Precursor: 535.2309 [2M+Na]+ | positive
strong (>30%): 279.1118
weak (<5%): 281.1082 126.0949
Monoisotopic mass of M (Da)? 256.1212
Top-ranked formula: C15H16N2O2
Instrument: Bruker timsTOF Pro 2
CE: 40 eV
CCS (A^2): 229.4
